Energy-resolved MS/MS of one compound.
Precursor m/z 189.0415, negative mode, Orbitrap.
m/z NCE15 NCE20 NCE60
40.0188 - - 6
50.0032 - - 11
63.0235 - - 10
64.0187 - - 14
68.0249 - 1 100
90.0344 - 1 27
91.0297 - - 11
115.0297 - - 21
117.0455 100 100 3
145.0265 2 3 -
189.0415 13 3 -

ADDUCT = [M-H]-
FRAGMENTS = 90.0344 C6H4N-; 68.0249 C2H2N3-
FORMULA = C8H6N4O2
SMILES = c1(C(=O)O)cncc(-n2ccnn2)c1
